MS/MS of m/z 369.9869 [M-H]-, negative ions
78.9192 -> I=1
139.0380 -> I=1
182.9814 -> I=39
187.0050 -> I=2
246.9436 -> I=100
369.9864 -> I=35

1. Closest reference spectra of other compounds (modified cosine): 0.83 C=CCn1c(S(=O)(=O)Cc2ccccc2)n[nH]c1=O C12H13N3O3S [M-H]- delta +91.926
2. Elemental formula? C13H14BrN3O3S
3. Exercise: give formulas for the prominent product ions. 246.9436 C8H8BrO2S-; 182.9814 C8H8Br-
4. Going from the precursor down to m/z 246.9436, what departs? C5H5N3O
5. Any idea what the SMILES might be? C=CCn1c(S(=O)(=O)Cc2ccc(Br)cc2C)n[nH]c1=O
6. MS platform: Bruker timsTOF Pro 2
7. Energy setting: 20 eV
8. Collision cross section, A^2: 171.5
